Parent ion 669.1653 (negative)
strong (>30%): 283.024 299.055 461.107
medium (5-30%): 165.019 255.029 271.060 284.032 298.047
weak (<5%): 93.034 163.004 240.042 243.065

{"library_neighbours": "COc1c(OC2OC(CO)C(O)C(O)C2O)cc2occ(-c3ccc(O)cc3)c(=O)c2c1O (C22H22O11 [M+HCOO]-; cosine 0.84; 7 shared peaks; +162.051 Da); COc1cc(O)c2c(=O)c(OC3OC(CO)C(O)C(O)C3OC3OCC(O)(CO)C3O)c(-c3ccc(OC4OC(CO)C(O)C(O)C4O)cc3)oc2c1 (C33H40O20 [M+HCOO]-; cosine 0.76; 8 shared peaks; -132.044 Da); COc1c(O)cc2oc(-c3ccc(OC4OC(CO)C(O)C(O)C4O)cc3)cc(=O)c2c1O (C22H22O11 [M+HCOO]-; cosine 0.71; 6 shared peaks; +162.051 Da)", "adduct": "[M+HCOO]-", "neutral_mass": "624.1690", "formula": "C28H32O16", "groups": "phenol, alcohol, methoxy, glycoside, benzene ring", "name": "Complanatuside", "smiles": "c1(-c2oc3cc(OC)cc(O)c3c(=O)c2OC2OC(CO)C(O)C(O)C2O)ccc(OC2OC(CO)C(O)C(O)C2O)cc1", "main_genus": "Astragalus", "instrument": "Orbitrap ID-X, MSn scans merged into one pseudo-MS2", "collision_energy": "NCE 15/20/40/60 merged"}
